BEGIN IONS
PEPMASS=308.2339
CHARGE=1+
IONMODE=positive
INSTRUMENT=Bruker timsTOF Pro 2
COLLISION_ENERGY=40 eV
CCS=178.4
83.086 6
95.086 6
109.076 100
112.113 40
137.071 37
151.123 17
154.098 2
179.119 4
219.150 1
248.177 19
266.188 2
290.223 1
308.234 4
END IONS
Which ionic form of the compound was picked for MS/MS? [M+H]+
State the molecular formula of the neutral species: C17H29N3O2
Substructures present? amide, alcohol, pyrazole
Putative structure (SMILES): Cc1nn(C(C)C)c(C)c1CC(=O)N1CCCC(C)(O)CC1
